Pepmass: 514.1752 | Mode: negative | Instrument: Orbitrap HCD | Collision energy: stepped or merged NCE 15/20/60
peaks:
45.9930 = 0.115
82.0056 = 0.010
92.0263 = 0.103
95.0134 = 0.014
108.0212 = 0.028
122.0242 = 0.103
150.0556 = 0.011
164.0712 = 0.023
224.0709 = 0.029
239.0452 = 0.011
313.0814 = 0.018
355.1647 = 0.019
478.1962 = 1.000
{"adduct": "[M+Cl]-", "candidate_formulas": "C26H29N3O6 (+0.3 ppm), C28H34NO2PS (+2.1 ppm), C13H34ClN9O6S (+3.5 ppm), C22H28F3N7S (-4.4 ppm), C21H31Cl2N9 (-4.5 ppm); 111 CHNOPSFCl formulas within 5 ppm", "formula": "C26H29N3O6", "fragments": "478.1962 C26H28N3O6-, 122.0242 C6H4NO2-, 45.9930 NO2-", "name": "Nicardipine", "smiles": "COC(=O)C1=C(C)NC(C)=C(C(=O)OCCN(C)Cc2ccccc2)C1c1cccc([N+](=O)[O-])c1"}
